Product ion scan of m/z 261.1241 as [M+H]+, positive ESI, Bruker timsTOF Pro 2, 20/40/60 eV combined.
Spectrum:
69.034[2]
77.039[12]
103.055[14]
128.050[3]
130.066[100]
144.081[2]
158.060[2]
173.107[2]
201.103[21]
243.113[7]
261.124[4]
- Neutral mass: 260.1161
- Report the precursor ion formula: C14H17N2O3+
- Fragment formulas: 243.113 C14H15N2O2+, 201.103 C12H13N2O+, 130.066 C9H8N+, 128.050 C9H6N+, 77.039 C6H5+
- What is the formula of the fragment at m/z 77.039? C6H5+
- Losses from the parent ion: H2O (water) to 243.113; C2H4O2 (acetic acid) to 201.103
- Any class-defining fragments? 77.039 = phenyl
- Formula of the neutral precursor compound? C14H16N2O3
- Unsaturation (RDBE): 8
- Which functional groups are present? carboxylic acid, amide, benzene ring, indole
- What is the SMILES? CC(CC(=O)O)NC(=O)Cn1ccc2ccccc21
- Compound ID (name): 3-[2-(1H-indol-1-yl)acetamido]butanoic acid
